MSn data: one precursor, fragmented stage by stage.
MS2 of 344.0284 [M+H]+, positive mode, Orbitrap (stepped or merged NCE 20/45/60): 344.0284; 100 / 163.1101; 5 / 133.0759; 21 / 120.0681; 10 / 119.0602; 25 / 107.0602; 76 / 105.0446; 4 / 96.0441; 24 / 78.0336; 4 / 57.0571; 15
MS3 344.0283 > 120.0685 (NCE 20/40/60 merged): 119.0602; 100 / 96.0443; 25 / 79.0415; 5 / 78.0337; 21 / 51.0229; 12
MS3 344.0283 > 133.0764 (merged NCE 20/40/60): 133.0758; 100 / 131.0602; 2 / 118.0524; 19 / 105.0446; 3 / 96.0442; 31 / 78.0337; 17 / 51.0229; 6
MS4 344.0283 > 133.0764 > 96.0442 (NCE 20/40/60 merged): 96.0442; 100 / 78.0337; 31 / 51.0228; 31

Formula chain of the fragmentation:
C13H15ClN3O2S2+ -(C6H7ClNO2S2)-> C7H8N2+
C13H15ClN3O2S2+ -(C5H6ClNO2S2)-> C8H9N2+
FORMULA	C13H14ClN3O2S2
SMILES	CN(C1CN(c2ccccn2)C1)S(=O)(=O)c1ccc(Cl)s1
